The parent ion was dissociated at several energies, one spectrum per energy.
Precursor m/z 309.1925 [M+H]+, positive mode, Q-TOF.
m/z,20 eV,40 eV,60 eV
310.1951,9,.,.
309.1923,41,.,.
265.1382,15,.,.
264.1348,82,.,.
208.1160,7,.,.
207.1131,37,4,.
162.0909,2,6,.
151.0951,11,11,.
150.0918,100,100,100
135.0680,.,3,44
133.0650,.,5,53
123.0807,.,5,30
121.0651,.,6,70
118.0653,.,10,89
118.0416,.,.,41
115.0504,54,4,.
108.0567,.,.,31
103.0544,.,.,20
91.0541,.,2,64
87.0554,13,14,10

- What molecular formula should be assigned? C15H24N4O3
- Identify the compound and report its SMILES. COc1cccc(C(CNC(=O)CNC(=O)CN)N(C)C)c1
